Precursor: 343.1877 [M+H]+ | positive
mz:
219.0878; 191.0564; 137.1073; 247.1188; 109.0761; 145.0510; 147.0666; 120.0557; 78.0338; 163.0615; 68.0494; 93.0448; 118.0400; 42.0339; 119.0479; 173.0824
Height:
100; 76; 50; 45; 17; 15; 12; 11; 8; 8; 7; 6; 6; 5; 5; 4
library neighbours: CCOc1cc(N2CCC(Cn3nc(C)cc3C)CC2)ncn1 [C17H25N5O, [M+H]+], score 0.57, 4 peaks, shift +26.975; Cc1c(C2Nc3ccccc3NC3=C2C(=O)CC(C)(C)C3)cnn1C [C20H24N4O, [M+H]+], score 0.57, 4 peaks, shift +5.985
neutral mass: 342.1804
formula: C17H22N6O2
fragments: 247.1188 C12H15N4O2+, 219.0878 C10H11N4O2+, 191.0564 C8H7N4O2+, 147.0666 C7H7N4+, 145.0510 C7H5N4+, 137.1073 C8H13N2+, 120.0557 C6H6N3+, 109.0761 C6H9N2+
groups: carboxylic acid; pyridine; imidazole; pyrazole
smiles: c1c(C)nn(CCCNc2nc3cc(C(=O)O)cnc3n2CC)c1C
name: 2-{[3-(3,5-dimethyl-1H-pyrazol-1-yl)propyl]amino}-3-ethyl-3H-imidazo[4,5-b]pyridine-6-carboxylic acid
instrument: Orbitrap ID-X, MSn scans merged into one pseudo-MS2
collision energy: stepped or merged NCE 20/30/40/60
